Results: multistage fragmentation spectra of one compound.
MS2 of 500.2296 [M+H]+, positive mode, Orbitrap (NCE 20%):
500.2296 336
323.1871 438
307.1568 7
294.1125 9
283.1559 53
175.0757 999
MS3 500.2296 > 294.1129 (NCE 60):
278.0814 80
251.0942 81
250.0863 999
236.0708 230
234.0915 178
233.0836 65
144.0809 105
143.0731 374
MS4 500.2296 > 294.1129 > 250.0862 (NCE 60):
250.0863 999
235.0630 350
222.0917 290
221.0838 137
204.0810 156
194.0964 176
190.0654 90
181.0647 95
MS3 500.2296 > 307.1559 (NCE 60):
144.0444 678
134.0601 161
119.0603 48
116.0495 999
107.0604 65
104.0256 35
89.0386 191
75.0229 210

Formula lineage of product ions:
C28H30N5O4+ -(C10H14N4O)-> C18H16NO3+ -(C2H4O)-> C16H12NO2+
C28H30N5O4+ -(C10H11NO3)-> C18H19N4O+
1. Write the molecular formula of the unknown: C28H29N5O4
2. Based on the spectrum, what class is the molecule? Diazinanes / Piperazines
3. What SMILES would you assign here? COc1cccc2c1OC1(C)CC2NC(=O)N1c1cccc(C(=O)N2CCN(c3ccccn3)CC2)c1
